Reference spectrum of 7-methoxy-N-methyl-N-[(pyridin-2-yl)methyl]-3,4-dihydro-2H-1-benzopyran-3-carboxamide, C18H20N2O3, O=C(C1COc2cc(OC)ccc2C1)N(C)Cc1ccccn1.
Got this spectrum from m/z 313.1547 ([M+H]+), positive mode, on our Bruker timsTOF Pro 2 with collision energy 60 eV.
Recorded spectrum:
{[77.0385,28] [79.0541,24] [80.0495,60] [92.0496,100] [103.0545,39] [105.0701,35] [135.0809,33] [137.0601,51]}
Collision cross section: 168.0
